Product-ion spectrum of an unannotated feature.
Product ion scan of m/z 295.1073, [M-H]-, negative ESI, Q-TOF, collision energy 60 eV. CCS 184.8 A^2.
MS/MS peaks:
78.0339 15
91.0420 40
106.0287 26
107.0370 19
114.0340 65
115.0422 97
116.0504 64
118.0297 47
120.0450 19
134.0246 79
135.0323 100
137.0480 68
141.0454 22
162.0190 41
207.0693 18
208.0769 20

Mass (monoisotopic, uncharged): 296.1161. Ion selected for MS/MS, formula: C17H15N2O3-. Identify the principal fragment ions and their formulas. 137.0480 C7H7NO2-; 135.0323 C7H5NO2-; 134.0246 C7H4NO2-. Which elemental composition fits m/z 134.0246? C7H4NO2-. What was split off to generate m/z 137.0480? C10H8NO. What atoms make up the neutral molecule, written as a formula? C17H16N2O3. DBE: 11. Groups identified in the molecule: amide; alcohol; methoxy; benzene ring; indole. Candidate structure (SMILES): COc1ccc(NC(=O)c2cccc3cc[nH]c23)cc1CO. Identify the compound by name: N-[3-(hydroxymethyl)-4-methoxyphenyl]-1H-indole-7-carboxamide.
